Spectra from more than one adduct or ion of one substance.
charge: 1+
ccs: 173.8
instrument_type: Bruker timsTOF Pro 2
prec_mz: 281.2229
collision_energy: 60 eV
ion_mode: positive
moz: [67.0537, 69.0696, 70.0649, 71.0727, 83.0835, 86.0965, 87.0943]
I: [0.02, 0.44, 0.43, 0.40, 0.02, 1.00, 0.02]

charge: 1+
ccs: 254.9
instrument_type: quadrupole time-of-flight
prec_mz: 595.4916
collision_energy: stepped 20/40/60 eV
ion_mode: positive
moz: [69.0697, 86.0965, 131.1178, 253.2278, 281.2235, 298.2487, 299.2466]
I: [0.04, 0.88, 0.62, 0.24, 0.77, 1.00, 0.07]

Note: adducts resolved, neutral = 297.2422 from 281.2229 as [M+H-NH3]+, 297.2422 from 595.4916 as [2M+H]+.
{"formula": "C16H31N3O2", "fragments": "from the [2M+H]+ precursor, 298.2487 C16H32N3O2+; 281.2235 C16H29N2O2+; 253.2278 C15H29N2O+; 131.1178 C6H15N2O+; 86.0965 C5H12N+", "smiles": "CC(C)(C)C(NC(=O)NCC1CCCCCCC1)C(N)=O"}
